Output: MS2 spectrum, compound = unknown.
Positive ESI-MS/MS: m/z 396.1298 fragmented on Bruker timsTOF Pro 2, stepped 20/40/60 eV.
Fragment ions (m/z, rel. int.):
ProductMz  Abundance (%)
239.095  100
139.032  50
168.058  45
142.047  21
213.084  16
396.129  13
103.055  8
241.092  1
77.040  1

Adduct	[M+H]+
Neutral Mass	395.1212
Fragments	142.047 C7H6F2N+
Formula	C19H20ClF2N3O2
Groups	amide; tertiary amine; benzene ring; aryl fluoride; aryl chloride
Smiles	CN(CC(=O)NCCc1ccc(Cl)cc1)CC(=O)Nc1cc(F)cc(F)c1
